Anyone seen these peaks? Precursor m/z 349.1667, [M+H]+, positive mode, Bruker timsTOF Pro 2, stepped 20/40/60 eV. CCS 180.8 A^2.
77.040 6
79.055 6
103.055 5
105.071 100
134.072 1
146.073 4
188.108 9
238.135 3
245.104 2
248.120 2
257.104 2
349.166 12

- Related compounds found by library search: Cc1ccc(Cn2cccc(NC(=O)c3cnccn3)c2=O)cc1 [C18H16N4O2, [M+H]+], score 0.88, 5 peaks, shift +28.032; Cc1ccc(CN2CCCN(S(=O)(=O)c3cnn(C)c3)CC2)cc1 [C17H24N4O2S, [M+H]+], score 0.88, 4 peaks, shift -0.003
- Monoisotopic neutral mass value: 348.1586
- Which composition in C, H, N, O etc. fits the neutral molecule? C20H20N4O2
- Assign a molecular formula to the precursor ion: C20H21N4O2+
- Structure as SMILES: c1(NC(=O)C2CCC(=O)N2Cc2ccc(C)cc2)cccc2cn[nH]c12
